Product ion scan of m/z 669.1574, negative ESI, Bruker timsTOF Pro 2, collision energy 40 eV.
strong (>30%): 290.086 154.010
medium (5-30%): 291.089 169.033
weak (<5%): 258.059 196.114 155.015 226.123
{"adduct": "[2M-H]-", "formula": "C16H17NO5S", "name": "2-{3-[(2-methoxyphenyl)(methyl)sulfamoyl]phenyl}acetic acid", "smiles": "COc1ccccc1N(C)S(=O)(=O)c1cccc(CC(=O)O)c1"}
